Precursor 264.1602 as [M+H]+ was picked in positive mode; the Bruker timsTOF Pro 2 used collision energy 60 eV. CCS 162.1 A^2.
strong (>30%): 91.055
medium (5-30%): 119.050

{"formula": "C15H21NO3", "groups": "ester, amide, methoxy, benzene ring", "smiles": "COC(=O)C(CC(C)C)NC(=O)c1cccc(C)c1", "name": "methyl 4-methyl-2-[(3-methylphenyl)formamido]pentanoate"}
